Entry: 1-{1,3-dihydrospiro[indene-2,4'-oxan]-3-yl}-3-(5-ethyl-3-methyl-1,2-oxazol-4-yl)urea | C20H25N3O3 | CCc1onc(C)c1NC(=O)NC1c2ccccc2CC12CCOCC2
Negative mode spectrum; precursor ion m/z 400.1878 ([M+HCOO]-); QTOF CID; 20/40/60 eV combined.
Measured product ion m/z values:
strong: 313.157	354.183
medium: 170.098	200.108
weak: 84.046	125.072	228.104	325.146
